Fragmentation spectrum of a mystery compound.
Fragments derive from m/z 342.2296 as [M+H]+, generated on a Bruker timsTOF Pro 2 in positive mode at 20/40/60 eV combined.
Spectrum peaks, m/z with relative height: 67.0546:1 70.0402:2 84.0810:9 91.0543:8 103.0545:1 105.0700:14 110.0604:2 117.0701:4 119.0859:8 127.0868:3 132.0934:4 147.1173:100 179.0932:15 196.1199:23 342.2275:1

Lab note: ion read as [M+H]+, so M = 342.2296 - 1.0073 = 341.2223 Da.
Tolerance 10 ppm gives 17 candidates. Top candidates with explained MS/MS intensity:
C16H28FN5O2 -1.1 ppm, 100%
C19H27N5O +2.2 ppm, 100%
C17H32N3O2P -2.6 ppm, 80%
C19H35NS2 +3.6 ppm, 94%
C16H31N5OS -7.6 ppm, 100%
Tied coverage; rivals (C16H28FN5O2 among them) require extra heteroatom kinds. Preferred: C19H27N5O, +2.2 ppm, RDBE 9.
How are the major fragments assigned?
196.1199 C8H14N5O+, loss of C11H14
179.0932 C8H11N4O+, loss of C11H17N
147.1173 C11H15+, loss of C8H13N5O
119.0859 C9H11+, loss of C10H17N5O
105.0700 C8H9+, loss of C11H19N5O
91.0543 C7H7+, loss of C12H21N5O; benzyl/tropylium
84.0810 C5H10N+, loss of C14H18N4O; tetrahydropyridinium (piperidine type)
Each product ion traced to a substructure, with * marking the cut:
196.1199 *NC(=O)N1CCC(n2cncn2)CC1
179.0932 *C(=O)N1CCC(n2cncn2)CC1
147.1173 *C(C)c1ccc(C(C)C)cc1
119.0859 *c1ccc(C(C)C)cc1
Record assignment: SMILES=CC(C)c1ccc(C(C)NC(=O)N2CCC(n3cncn3)CC2)cc1; formula=C19H27N5O
